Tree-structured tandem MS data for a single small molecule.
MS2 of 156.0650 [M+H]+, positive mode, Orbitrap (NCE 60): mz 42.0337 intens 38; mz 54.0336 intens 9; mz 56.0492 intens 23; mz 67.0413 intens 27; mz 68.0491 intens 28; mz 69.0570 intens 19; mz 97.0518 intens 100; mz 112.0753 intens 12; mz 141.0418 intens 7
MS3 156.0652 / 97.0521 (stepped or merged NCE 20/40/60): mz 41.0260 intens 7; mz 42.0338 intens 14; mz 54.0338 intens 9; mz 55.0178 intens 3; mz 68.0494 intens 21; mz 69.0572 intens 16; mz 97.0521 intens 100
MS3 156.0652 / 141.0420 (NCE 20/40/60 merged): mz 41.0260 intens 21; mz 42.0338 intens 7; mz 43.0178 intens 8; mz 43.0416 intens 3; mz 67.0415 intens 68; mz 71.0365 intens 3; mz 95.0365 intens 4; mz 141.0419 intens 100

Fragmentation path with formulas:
C7H10NO3+, minus C2H3O2 gives C5H7NO+
C7H10NO3+, minus CH3 gives C6H7NO3+
{"formula": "C7H9NO3", "smiles": "CCc1nc(C)c(C(=O)O)o1"}
